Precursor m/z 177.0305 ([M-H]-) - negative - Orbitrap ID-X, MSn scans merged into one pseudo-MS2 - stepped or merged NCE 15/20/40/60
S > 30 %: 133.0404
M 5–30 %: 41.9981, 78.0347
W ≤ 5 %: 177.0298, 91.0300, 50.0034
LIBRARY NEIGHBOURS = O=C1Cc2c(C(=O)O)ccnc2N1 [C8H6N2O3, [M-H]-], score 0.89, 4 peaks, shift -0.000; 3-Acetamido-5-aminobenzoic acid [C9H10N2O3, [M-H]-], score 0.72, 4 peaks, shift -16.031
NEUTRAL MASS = 178.0378
FORMULA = C8H6N2O3
PRECURSOR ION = C8H5N2O3-
FRAGMENTS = 133.0404 C7H5N2O-
SMILES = c1c(O)nc2ccc(C(=O)O)cn12
